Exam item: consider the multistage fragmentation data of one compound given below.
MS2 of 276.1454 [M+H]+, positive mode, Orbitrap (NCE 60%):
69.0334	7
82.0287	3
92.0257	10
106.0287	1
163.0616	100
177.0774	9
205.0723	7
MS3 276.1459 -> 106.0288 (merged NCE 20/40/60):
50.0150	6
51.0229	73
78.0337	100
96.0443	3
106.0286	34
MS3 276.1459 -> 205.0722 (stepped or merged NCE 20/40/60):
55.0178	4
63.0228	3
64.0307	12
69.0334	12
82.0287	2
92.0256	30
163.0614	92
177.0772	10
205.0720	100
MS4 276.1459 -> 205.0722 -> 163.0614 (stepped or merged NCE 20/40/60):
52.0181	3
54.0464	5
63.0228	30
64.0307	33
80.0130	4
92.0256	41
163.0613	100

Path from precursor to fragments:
C13H18N5O2+ -(C4H9N)-> C9H9N4O2+ -(C2H2O)-> C7H7N4O+
What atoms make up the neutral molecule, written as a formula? C13H17N5O2. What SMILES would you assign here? COc1ccc2nnc(CCC(=O)N3CCCC3)n2n1.
